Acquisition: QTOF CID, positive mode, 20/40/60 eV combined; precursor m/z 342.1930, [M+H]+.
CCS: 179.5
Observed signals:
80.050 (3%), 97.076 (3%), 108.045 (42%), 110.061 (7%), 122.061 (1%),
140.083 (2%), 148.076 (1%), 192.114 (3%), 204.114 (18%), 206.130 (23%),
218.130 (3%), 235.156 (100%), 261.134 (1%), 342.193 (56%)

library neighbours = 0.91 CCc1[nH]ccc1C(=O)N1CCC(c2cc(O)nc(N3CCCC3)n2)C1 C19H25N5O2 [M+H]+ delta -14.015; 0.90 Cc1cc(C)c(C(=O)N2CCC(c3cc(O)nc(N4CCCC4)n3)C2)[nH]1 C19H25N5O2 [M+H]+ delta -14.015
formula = C18H23N5O2
smiles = Cc1c[nH]cc1C(=O)N1CCC(c2cc(O)nc(N3CCCC3)n2)C1
